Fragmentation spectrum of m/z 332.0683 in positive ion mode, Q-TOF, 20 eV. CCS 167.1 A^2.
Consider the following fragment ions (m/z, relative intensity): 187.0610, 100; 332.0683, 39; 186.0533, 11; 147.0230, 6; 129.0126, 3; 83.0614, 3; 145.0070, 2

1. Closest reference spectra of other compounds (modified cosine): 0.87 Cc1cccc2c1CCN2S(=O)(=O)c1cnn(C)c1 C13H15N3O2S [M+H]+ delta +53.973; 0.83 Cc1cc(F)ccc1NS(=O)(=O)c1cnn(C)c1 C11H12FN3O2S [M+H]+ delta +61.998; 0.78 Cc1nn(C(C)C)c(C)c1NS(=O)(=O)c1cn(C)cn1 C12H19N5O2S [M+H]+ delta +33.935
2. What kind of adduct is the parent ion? [M+H]+
3. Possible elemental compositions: C16H6FN7O (-2.3 ppm), C13H12F3N3O2S (+2.4 ppm), C13H7F2N7O2 (-5.8 ppm); 86 CHNOPSFCl formulas within 10 ppm
4. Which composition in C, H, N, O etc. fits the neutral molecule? C13H12F3N3O2S
5. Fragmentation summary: 186.0533 C9H7F3N+
6. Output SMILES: Cn1cnc(S(=O)(=O)N2CCc3c2cccc3C(F)(F)F)c1
7. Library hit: 1-[(1-methyl-1H-imidazol-4-yl)sulfonyl]-4-(trifluoromethyl)-2,3-dihydro-1H-indole
